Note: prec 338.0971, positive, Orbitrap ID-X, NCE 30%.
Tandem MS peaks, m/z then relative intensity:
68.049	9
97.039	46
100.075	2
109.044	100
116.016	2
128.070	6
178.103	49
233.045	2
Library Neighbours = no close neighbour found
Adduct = [M+H]+
Candidate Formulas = C15H16FN3O3S (+0.5 ppm), C10H19F4N3OS2 (-2.2 ppm), C13H18F2NO5P (+2.2 ppm), C12H20ClF4NOS (+2.4 ppm); 42 CHNOPSFCl formulas within 5 ppm
Formula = C15H16FN3O3S
Precursor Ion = C15H17FN3O3S+
Fragments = 109.044 C7H6F+, 97.039 C4H5N2O+, 68.049 C4H6N+
Diagnostic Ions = 109.044 = fluorobenzyl
Smiles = O=S(=O)(Cc1cccc(F)c1)N1CCC(Oc2cccnn2)C1
